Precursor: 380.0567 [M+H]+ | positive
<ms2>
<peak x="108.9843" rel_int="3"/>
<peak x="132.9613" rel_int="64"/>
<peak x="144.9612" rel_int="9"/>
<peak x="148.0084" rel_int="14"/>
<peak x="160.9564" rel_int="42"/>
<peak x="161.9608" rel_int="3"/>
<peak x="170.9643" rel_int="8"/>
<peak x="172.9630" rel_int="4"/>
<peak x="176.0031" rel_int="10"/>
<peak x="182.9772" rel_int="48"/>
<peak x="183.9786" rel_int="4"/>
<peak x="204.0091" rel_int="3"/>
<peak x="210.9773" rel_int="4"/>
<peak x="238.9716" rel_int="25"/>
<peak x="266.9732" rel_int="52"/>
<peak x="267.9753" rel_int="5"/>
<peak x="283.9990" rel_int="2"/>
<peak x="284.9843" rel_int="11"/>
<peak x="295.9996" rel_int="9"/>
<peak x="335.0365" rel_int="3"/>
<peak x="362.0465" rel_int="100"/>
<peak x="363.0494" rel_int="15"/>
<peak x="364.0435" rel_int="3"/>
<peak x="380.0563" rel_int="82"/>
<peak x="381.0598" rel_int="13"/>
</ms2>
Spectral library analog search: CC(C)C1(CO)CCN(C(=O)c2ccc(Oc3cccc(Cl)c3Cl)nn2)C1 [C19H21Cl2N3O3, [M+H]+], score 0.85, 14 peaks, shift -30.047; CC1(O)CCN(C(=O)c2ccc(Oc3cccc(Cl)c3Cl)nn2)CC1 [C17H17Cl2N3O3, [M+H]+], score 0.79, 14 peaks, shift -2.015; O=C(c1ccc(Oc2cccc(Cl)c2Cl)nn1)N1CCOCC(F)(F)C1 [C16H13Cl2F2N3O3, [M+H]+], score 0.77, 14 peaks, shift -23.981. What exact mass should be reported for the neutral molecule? 379.0490. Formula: C17H15Cl2N3O3. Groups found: amide, alcohol, benzene ring, aryl chloride. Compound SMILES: O=C(c1ccc(Oc2cccc(Cl)c2Cl)nn1)N1CC(O)(C2CC2)C1. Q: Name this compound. 3-cyclopropyl-1-[6-(2,3-dichlorophenoxy)pyridazine-3-carbonyl]azetidin-3-ol. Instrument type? Bruker timsTOF Pro 2. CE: 20/40/60 eV combined. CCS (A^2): 191.3.
